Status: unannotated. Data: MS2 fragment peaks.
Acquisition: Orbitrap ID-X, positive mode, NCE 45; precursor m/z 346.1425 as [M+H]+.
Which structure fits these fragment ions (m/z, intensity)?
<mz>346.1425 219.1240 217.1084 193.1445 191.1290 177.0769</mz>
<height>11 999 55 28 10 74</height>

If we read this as [M+H]+, the neutral should be 346.1425 - 1.0073 = 345.1352 Da.
Taking C17H20ClN5O from the 31 candidates at 5 ppm (-1.2 ppm error, RDBE 10).
Annotated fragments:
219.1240 C11H15N4O+, loss of C6H6ClN
217.1084 C11H13N4O+, loss of C6H8ClN
177.0769 C8H9N4O+, loss of C9H12ClN
Candidate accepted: Cc1nc(N2CCCC2)nc(C)c1NC(=O)Nc1ccccc1Cl, C17H20ClN5O.
Closely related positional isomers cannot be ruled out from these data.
